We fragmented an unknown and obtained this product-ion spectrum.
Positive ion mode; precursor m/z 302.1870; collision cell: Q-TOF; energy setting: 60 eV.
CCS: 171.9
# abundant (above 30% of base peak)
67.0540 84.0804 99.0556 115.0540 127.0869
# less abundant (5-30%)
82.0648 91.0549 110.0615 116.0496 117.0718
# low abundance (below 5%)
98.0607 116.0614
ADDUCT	[M+H]+
NEUTRAL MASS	301.1790
PRECURSOR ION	C17H24N3O2+
FRAGMENTS	115.0540 C9H7+, 99.0556 C4H7N2O+, 84.0804 C5H10N+
DIAGNOSTIC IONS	91.0549 = benzyl/tropylium; 84.0804 = tetrahydropyridinium (piperidine type)
FORMULA	C17H23N3O2
RDBE	8
GROUPS	amide; urea; benzene ring; piperidine
SMILES	CC(=O)NC1CCN(C(=O)NC2CC2c2ccccc2)CC1
